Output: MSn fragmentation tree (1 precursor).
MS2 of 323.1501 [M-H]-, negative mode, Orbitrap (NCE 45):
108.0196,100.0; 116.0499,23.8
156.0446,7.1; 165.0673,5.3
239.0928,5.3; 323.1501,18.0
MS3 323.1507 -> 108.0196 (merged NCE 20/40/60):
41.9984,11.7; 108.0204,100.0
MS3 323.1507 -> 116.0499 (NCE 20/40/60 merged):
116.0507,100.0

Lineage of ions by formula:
C18H19N4O2- -(C14H17NO)-> C4H2N3O-
C18H19N4O2- -(C10H13N3O2)-> C8H6N-
Neutral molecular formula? C18H20N4O2. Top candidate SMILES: O=C(Cn1ccc2ccccc21)Nc1cnn(C2CCOCC2)c1.
